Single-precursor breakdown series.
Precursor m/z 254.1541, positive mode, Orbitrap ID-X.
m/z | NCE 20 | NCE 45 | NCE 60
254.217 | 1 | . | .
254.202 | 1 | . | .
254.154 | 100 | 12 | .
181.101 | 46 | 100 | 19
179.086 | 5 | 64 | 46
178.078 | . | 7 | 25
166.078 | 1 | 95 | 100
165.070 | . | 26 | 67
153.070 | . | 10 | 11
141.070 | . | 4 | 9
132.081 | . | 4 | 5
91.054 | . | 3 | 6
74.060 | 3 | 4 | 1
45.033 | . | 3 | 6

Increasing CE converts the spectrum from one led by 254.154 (C17H20NO+) to one led by 166.078 (C13H10+).
{"adduct": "[M+H]+", "fragments": "181.101 C14H13+; 179.086 C14H11+; 178.078 C14H10+; 166.078 C13H10+; 165.070 C13H9+; 153.070 C12H9+", "formula": "C17H19NO", "smiles": "CN1CCOC(c2ccccc2)c2ccccc2C1", "name": "Nefopam"}
